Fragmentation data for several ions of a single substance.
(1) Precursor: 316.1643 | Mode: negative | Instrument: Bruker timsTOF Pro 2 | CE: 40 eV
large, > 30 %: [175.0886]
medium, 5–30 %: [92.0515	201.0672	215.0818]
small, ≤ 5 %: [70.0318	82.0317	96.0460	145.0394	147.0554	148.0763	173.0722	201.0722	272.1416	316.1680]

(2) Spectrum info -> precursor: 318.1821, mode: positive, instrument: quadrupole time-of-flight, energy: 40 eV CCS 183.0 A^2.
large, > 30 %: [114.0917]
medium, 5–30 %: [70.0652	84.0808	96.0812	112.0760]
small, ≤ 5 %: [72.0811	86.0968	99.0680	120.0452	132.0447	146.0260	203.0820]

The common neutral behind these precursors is 317.1716 from 316.1643 as [M-H]-, 317.1748 from 318.1821 as [M+H]+.
Question: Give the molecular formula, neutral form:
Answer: C17H23N3O3
Question: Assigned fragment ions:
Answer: from the [M-H]- precursor, 215.0818 C12H11N2O2-, 201.0672 C11H9N2O2-, 175.0886 C10H11N2O-, 148.0763 C9H10NO-, 92.0515 C6H6N-
Question: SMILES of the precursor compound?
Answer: CC1CN(CC(=O)Nc2cccc(C(=O)NC3CC3)c2)CCO1
